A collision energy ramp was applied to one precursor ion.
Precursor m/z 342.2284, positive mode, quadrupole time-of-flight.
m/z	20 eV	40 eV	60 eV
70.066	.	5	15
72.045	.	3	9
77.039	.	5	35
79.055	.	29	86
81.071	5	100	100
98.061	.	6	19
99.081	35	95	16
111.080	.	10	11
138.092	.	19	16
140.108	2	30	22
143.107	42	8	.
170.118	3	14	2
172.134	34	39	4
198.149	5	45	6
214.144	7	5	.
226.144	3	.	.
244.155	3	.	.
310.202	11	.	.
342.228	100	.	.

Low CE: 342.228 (C18H32NO5+) most intense. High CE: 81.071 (C6H9+) most intense.
Ion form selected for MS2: [M+H]+. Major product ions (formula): 310.202 C17H28NO4+, 198.149 C11H20NO2+, 172.134 C9H18NO2+, 170.118 C9H16NO2+, 143.107 C8H15O2+, 140.108 C8H14NO+, 138.092 C8H12NO+, 111.080 C7H11O+. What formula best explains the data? C18H31NO5. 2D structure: COC1CCC2OCCN(C(=O)C(C)OCC3CCCCO3)C2C1. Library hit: 1-(6-methoxy-octahydro-2H-1,4-benzoxazin-4-yl)-2-[(oxan-2-yl)methoxy]propan-1-one.
